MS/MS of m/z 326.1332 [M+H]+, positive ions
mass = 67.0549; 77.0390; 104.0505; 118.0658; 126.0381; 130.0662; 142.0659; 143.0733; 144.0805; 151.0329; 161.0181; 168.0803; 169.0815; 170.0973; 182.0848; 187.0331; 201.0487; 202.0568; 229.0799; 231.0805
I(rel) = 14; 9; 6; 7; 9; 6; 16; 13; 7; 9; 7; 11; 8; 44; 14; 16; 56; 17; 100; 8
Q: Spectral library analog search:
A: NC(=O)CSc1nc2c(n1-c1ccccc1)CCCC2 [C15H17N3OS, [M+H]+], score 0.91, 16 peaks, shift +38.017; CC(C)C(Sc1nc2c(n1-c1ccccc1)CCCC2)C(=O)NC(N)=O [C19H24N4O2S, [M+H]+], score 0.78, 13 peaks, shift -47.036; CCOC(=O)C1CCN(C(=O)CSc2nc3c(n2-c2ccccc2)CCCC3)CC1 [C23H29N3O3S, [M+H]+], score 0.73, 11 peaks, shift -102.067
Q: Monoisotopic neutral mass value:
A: 325.1249
Q: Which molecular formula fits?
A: C18H19N3OS
Q: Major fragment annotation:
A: 229.0799 C13H13N2S+; 202.0568 C11H10N2S+; 201.0487 C11H9N2S+
Q: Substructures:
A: amide; thioether; benzene ring; imidazole; alkyne
Q: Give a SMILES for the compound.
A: S(CC(=O)NCC#C)c1nc2c(n1-c1ccccc1)CCCC2
Q: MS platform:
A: Bruker timsTOF Pro 2
Q: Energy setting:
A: 60 eV
Q: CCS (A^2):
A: 180.4
